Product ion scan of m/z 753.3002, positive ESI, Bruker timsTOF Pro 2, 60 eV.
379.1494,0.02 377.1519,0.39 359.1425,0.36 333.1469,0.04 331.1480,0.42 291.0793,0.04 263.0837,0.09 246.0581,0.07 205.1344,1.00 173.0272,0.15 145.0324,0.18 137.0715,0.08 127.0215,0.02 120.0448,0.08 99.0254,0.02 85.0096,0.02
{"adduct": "[2M+H]+", "formula": "C19H24N2O4S", "precursor_ion": "C38H49N4O8S2+", "fragments": "359.1425 C19H23N2O3S+, 205.1344 C12H17N2O+, 145.0324 C6H9O2S+", "smiles": "O=C(CC1(C(=O)O)CCSC1)Nc1ccc(C(=O)NC2CCCC2)cc1"}
